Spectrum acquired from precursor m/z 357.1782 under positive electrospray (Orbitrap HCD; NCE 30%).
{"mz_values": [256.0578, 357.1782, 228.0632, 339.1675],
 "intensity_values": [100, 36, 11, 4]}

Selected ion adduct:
[M+Na]+
Formula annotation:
C18H26N2O4
What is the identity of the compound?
proglumide
Annotated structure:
CCCN(CCC)C(=O)C(CCC(=O)O)NC(=O)c1ccccc1
